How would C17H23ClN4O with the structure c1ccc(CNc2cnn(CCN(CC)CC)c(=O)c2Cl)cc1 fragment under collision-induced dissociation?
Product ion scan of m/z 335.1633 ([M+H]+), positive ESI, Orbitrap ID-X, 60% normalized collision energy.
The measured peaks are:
big peaks, above 30% of base peak at m/z 91.054 [C7H7+].
mid-size peaks, 5-30% at m/z 100.112 [C6H14N+]	262.074 [C13H13ClN3O+].
small peaks, below 5% at m/z 72.080 [C4H10N+].
